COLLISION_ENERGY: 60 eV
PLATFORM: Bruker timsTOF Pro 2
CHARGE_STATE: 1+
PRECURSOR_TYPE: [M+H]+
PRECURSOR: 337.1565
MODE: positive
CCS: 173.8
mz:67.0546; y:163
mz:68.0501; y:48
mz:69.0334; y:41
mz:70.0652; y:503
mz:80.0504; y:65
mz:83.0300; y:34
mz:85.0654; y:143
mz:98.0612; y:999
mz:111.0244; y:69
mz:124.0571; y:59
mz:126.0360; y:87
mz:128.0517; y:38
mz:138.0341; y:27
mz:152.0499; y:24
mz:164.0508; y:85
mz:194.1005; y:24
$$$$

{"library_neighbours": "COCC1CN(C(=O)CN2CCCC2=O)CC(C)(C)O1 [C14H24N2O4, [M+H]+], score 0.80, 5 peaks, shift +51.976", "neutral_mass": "336.1485", "formula": "C17H21FN2O4", "fragments": "164.0508 C9H7FNO+; 126.0360 C6H5FNO+; 124.0571 C7H7FN+; 111.0244 C6H4FO+; 98.0612 C5H8NO+; 85.0654 C5H9O+; 70.0652 C4H8N+; 67.0546 C5H7+", "smiles": "CN1CC(C(=O)Nc2cc(F)ccc2OCC2CCCO2)CC1=O"}
